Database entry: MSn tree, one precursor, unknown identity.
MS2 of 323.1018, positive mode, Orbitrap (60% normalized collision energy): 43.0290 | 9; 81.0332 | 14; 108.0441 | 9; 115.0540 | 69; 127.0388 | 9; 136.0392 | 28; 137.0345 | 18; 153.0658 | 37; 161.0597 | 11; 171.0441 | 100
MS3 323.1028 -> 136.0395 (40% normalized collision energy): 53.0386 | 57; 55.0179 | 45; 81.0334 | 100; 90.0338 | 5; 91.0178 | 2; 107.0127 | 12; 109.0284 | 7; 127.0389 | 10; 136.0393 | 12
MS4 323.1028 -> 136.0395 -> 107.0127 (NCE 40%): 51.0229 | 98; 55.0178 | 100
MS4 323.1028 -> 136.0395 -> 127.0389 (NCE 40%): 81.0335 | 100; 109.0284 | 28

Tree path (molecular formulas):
C18H15N2O4+ -(C11H9NO2)-> C7H6NO2+ -(CH3N)-> C6H3O2+
How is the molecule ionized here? [M+H]+
Proposed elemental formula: C18H14N2O4
Propose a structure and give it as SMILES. O=C(NN=Cc1ccc(O)c(O)c1)c1cc2ccccc2cc1O
What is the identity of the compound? Dynasore
